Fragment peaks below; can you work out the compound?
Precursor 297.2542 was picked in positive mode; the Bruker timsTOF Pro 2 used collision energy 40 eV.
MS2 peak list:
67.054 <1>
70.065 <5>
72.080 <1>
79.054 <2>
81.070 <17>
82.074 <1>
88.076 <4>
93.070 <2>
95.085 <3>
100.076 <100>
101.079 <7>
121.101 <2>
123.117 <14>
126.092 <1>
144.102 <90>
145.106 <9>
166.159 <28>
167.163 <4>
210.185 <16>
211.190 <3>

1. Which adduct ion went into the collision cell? [M+H]+
2. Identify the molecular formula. C17H32N2O2
3. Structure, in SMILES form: CC1=CCCC(C)C1CN(C)CC(O)CN1CCOCC1
